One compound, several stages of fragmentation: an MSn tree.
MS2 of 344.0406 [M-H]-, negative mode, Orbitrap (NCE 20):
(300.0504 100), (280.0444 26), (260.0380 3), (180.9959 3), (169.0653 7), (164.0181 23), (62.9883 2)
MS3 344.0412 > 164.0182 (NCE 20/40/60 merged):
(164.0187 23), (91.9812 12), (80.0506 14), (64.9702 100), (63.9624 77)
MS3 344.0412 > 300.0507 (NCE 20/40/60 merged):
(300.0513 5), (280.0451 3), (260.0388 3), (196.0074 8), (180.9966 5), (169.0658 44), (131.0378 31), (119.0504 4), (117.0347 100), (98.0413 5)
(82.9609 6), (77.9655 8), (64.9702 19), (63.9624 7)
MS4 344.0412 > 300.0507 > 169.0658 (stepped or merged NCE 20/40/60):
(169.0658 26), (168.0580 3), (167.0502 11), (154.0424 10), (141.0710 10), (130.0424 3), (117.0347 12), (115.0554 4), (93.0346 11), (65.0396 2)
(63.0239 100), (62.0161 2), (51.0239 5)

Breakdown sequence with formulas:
C14H12F2NO5S- -(C9H5FO3)-> C5H7FNO2S-
C14H12F2NO5S- -(CO2)-> C13H12F2NO3S-
Chemical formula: C14H13F2NO5S. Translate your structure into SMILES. OC(=O)C1CN(S(=O)(=O)c2cc3ccccc3o2)CCC1(F)F.
